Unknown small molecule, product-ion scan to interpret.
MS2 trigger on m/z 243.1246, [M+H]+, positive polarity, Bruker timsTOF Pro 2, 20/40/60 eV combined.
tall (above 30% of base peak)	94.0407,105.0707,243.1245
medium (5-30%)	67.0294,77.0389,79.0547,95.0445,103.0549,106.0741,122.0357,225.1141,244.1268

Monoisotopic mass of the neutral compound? 242.1168. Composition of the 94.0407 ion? C4H4N3+. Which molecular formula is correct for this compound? C13H14N4O. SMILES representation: c1(N)nccnc1C(=O)NCCc1ccccc1. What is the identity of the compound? 3-amino-N-(2-phenylethyl)pyrazine-2-carboxamide.
